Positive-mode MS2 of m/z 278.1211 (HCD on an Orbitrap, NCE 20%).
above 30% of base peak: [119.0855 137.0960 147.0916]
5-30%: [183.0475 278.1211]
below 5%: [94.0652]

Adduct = [M+H]+
Candidate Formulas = C9H18F3NO5 (+0.4 ppm), C15H19NO2S (+0.6 ppm), C10H20ClN5S (+3.7 ppm), C12H17F2NO4 (+4.5 ppm); 8 CHNOPSFCl formulas within 5 ppm
Formula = C15H19NO2S
Groups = benzene ring
Smiles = Cc1cc(C)c(S(=O)(=O)n2cc(C)cc2C)c(C)c1
